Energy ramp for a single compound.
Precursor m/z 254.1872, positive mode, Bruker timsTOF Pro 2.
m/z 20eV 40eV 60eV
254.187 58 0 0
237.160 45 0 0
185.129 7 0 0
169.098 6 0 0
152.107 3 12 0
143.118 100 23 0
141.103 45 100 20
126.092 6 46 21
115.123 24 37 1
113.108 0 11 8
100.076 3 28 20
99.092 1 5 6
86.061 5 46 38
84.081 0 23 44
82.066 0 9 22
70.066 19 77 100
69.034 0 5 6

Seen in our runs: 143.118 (C7H15N2O+) tops the low-energy scan, 70.066 (C4H8N+) tops the high-energy scan.
Name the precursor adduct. [M+H]+. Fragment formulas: 237.160 C13H21N2O2+; 152.107 C9H14NO+; 143.118 C7H15N2O+; 141.103 C7H13N2O+; 126.092 C7H12NO+; 115.123 C6H15N2+; 113.108 C6H13N2+; 100.076 C5H10NO+. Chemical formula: C13H23N3O2. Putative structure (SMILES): C1(=O)N(C)CCN(C(=O)CC2(N)CCC2)C1(C)C.
